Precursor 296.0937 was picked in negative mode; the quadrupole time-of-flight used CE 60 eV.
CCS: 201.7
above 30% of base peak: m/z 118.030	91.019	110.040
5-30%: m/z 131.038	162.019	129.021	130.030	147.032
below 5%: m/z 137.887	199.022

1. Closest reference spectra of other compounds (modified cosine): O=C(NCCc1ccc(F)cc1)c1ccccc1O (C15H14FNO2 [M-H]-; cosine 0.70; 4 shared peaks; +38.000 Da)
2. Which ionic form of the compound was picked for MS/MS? [M-H]-
3. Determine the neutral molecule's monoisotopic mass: 297.1013
4. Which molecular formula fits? C14H16FNO5
5. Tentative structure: C1CC(OCC(=O)Nc2ccc(C(=O)O)cc2F)CCO1
6. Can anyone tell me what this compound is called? 3-fluoro-4-[2-(oxan-4-yloxy)acetamido]benzoic acid
